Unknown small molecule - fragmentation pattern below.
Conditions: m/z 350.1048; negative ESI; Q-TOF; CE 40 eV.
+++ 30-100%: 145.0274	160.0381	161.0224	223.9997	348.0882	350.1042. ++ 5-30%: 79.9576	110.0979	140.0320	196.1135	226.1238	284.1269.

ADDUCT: [M-H]-
NEUTRAL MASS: 351.1116
PRECURSOR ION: C15H19F3NO3S-
FRAGMENTS: 223.9997 C7H5F3NO2S-, 145.0274 C7H4F3-, 110.0979 C7H12N-, 79.9576 O3S-
FORMULA: C15H20F3NO3S
RDBE: 5
GROUPS: alcohol, sulfonamide, benzene ring, trifluoromethyl
SMILES: OCC1CCCCCC1NS(=O)(=O)c1ccccc1C(F)(F)F
